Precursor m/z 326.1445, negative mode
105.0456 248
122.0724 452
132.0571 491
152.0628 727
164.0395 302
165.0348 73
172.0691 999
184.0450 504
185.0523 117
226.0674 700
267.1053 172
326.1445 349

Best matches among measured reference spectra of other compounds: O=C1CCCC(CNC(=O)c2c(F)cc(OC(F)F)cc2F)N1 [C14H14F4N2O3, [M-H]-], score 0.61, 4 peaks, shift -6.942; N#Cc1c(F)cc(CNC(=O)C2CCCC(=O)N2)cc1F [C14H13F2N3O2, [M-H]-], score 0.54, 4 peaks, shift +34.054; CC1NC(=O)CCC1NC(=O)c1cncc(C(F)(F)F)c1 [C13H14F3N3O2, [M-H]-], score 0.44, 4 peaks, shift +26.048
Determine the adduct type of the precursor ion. [M-H]-
What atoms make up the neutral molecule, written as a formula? C14H19F2N5O2
The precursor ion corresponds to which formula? C14H18F2N5O2-
MS2 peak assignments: 267.1053 C12H13F2N4O-; 122.0724 C6H8N3-; 105.0456 C6H5N2-
Structure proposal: Cc1c(Cc2nc(C(C)(C)NC(C)=O)no2)c(C)nn1C(F)F
Instrument: Bruker timsTOF Pro 2
Energy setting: 20/40/60 eV combined
CCS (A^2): 177.1
